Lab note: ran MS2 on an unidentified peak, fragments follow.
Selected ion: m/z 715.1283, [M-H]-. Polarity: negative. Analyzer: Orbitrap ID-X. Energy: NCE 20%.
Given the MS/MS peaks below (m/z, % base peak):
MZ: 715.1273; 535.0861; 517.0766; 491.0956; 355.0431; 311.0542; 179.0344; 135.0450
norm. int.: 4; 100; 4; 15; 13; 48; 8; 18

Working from [M-H]-: M = 715.1283 + 1.0073 = 716.1356 Da.
Candidate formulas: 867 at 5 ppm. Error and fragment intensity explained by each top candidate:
C35H25N8O6PS +0.1 ppm, 100%
C34H18F6N8O4 +0.1 ppm, 100%
C42H17FN8O4 -0.1 ppm, 100%
C36H28O16 -3.0 ppm, 100%
Candidate C36H28O16 preferred (-3.0 ppm, RDBE 23); candidates such as C34H18F6N8O4 achieve the same coverage only with more heteroatom kinds.
Breaking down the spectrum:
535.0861 C27H19O12-, loss of C9H8O4
491.0956 C26H19O10-, loss of C10H8O6
355.0431 C18H11O8-, loss of C18H16O8
311.0542 C17H11O6-, loss of C19H16O10
135.0450 C8H7O2-, loss of C28H20O14
How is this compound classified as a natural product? Shikimates and Phenylpropanoids > Lignans > Neolignans
Thus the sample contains Schizotenuin A (C36H28O16), drawn as O=C(C=Cc1cc(O)c2oc(-c3ccc(O)c(O)c3)c(C(=O)OC(Cc3ccc(O)c(O)c3)C(=O)O)c2c1)OC(Cc1ccc(O)c(O)c1)C(=O)O.
